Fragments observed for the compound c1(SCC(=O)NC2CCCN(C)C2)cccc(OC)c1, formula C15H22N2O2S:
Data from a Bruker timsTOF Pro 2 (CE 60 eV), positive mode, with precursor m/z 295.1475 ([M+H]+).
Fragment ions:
> 30 %: 70.065 [C4H8N+]; 96.081 [C6H10N+]; 98.097 [C6H12N+]
5–30 %: 68.049 [C4H6N+]; 81.058 [C5H7N+]; 82.065 [C5H8N+]; 83.073 [C5H9N+]; 94.041 [C6H6O+]; 109.065 [C7H9O+]; 137.006 [C7H5OS+]; 138.013 [C7H6OS+]
≤ 5 %: 77.039 [C6H5+]
CCS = 170.5
